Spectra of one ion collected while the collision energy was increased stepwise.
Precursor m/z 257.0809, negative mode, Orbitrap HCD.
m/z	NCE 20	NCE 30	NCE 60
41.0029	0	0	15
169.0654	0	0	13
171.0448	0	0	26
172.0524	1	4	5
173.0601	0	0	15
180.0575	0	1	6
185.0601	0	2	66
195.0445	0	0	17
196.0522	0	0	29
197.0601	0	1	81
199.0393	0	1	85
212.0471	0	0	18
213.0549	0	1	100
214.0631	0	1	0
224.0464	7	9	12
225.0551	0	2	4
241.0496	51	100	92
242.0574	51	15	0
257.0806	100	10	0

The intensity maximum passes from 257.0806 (C15H13O4-) at low energy to 213.0549 (C13H9O3-) at high energy.
What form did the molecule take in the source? [M-H]-
Give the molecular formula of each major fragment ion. 242.0574 C14H10O4-; 241.0496 C14H9O4-; 224.0464 C14H8O3-; 213.0549 C13H9O3-; 197.0601 C13H9O2-; 196.0522 C13H8O2-; 195.0445 C13H7O2-
What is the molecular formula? C15H14O4
Enter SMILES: COc1cc(C=Cc2cc(O)cc(O)c2)ccc1O
Q: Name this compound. Isorhapontigenin
Taxonomic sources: Picea glauca, Gnetum parvifolium, Gnetum klossii and others
